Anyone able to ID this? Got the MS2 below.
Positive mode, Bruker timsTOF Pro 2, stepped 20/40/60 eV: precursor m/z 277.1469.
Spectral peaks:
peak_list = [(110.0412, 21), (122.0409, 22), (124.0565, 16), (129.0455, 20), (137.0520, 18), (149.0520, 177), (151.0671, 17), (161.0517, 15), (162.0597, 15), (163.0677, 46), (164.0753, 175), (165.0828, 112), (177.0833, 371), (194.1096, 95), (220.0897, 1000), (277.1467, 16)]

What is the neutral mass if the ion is [M+H]+? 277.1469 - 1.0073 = 276.1396 Da.
10 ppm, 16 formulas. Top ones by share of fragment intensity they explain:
C16H21ClN2 +1.1 ppm, 48%
C6H19ClF2N8 +2.5 ppm, 48%
C14H17FN4O +3.6 ppm, 100%
C17H16N4 +7.7 ppm, 5%
C7H14F2N10 +9.1 ppm, 53%
The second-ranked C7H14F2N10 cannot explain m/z 220.0897, whereas C14H17FN4O assigns it as C11H11FN3O+.
The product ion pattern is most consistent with C14H17FN4O (mass error +3.6 ppm, RDBE 8).
Fragment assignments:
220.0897 C11H11FN3O+, loss of C3H7N
194.1096 C10H13FN3+, loss of C4H5NO
177.0833 C10H10FN2+, loss of C4H8N2O
165.0828 C9H10FN2+, loss of C5H8N2O
164.0753 C9H9FN2+, loss of C5H9N2O
163.0677 C9H8FN2+, loss of C5H10N2O
149.0520 C8H6FN2+, loss of C6H12N2O
Structural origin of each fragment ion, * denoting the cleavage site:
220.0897 *C(=O)NCCc1nc2c(F)cccc2n1C
194.1096 *NCCc1nc2c(F)cccc2n1C
177.0833 *CCc1nc2c(F)cccc2n1C
165.0828 *Cc1nc2c(F)cccc2n1C
Candidate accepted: Cn1c(CCNC(=O)NC2CC2)nc2c(F)cccc21, C14H17FN4O.
